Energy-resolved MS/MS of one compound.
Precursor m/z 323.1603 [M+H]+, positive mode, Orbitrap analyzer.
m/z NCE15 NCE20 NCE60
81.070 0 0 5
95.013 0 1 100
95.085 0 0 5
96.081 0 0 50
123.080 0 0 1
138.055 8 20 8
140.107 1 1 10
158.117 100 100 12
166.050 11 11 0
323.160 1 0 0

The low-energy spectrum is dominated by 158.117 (C8H16NO2+), the high-energy spectrum by 95.013 (C5H3O2+).
FRAGMENTS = 166.050 C8H8NO3+; 158.117 C8H16NO2+; 140.107 C8H14NO+; 138.055 C7H8NO2+; 96.081 C6H10N+; 95.013 C5H3O2+
FORMULA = C16H22N2O5
SMILES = CC(NC(=O)c1ccco1)C(=O)N1CCCC(CCC(=O)O)C1
